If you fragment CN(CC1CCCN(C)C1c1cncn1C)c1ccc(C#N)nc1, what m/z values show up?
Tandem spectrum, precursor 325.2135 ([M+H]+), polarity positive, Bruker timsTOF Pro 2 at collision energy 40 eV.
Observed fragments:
83.060 49 C4H7N2+
95.061 2 C5H7N2+
96.081 2 C6H10N+
110.097 4 C7H12N+
119.061 2 C7H7N2+
146.072 100 C8H8N3+
156.056 4 C9H6N3+
170.072 16 C10H8N3+
184.088 21 C11H10N3+
197.095 3 C12H11N3+
210.102 2 C13H12N3+
212.118 16 C13H14N3+
